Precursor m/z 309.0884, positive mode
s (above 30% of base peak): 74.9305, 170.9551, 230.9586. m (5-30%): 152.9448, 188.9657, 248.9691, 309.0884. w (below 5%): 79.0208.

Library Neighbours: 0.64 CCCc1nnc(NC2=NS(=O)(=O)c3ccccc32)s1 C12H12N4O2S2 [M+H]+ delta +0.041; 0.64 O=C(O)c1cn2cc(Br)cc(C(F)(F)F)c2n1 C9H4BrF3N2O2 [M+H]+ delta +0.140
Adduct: [M+Na]+
Candidate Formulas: C12H24ClFS2 (-0.1 ppm), C12H18N2O4S (+1.6 ppm), C11H20ClFO5 (+3.0 ppm), C14H20Cl2N2 (-4.1 ppm), C10H23O5PS (-4.2 ppm); 22 CHNOPSFCl formulas within 5 ppm
Formula: C12H18N2O4S
Precursor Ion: C12H18N2NaO4S+
Smiles: c1c(S(=O)(=O)N2CCCC(C)C2)cn(C)c1C(=O)O
Name: 1-METHYL-4-[(3-METHYLPIPERIDIN-1-YL)SULFONYL]-1H-PYRROLE-2-CARBOXYLIC ACID
Instrument: Orbitrap ID-X
Collision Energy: merged NCE 15/20/60
